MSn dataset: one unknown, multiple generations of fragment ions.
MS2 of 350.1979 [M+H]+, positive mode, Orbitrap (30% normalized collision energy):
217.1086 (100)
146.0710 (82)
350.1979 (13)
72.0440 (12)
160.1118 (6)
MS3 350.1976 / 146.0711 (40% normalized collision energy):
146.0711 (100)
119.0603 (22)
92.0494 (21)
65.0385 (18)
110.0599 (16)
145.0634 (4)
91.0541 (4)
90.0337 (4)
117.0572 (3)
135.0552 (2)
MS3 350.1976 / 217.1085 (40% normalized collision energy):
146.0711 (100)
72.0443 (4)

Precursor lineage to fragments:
C20H24N5O+, minus C12H16N2O gives C8H8N3+
C20H24N5O+, minus C9H11N gives C11H13N4O+
FORMULA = C20H23N5O
SMILES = Cc1cnc2c(cnn2CC(=O)NCCN2CCc3ccccc3C2)c1
